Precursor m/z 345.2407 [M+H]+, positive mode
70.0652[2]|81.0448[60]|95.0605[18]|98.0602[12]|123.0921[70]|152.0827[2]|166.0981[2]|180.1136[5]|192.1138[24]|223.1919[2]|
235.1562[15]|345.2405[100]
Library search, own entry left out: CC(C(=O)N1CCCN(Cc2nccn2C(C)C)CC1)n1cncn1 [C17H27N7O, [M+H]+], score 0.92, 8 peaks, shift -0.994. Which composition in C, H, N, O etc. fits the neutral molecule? C18H28N6O. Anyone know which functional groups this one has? amide, tertiary amine, imidazole, pyrazole. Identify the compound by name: 2-(4-methyl-1H-pyrazol-1-yl)-1-(4-{[1-(propan-2-yl)-1H-imidazol-2-yl]methyl}-1,4-diazepan-1-yl)ethan-1-one. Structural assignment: Cc1cnn(CC(=O)N2CCCN(Cc3nccn3C(C)C)CC2)c1. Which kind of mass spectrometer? Bruker timsTOF Pro 2. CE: stepped 20/40/60 eV. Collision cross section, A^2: 178.6.
